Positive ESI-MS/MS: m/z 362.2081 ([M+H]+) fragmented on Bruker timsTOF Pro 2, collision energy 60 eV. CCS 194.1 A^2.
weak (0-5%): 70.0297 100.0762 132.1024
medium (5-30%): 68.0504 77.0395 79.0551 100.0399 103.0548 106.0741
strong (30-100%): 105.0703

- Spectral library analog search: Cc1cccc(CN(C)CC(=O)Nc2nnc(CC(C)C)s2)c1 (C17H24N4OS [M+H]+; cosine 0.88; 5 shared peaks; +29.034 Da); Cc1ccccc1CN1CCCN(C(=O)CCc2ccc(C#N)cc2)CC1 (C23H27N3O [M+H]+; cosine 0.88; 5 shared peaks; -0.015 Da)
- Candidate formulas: C19H33ClFNS (+0.5 ppm), C11H29ClFN7O3 (+1.1 ppm), C19H27N3O4 (+1.8 ppm), C17H32NO5P (-2.7 ppm); 37 CHNOPSFCl formulas within 10 ppm
- Formula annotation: C19H27N3O4
- Which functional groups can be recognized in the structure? lactam; methoxy; urea; benzene ring; pyrrolidine
- Structure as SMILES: COC1CN(C(=O)NC2CCN(Cc3ccc(C)cc3)C2=O)CC1OC
